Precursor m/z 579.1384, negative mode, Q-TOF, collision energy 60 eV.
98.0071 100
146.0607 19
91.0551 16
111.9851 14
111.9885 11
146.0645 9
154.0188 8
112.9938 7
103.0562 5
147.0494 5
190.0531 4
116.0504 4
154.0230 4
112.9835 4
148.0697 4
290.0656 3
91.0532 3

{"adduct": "[2M-H]-", "neutral_mass": "290.0725", "formula": "C14H14N2O3S", "precursor_ion": "C28H27N4O6S2-", "fragments": "146.0607 C9H8NO-, 116.0504 C8H6N-, 111.9851 C4H2NOS-, 103.0562 C8H7-, 98.0071 C4H4NS-, 91.0551 C7H7-", "groups": "carboxylic acid, amide, benzene ring, thiazole", "smiles": "Cc1ncc(C(=O)NC(Cc2ccccc2)C(=O)O)s1"}
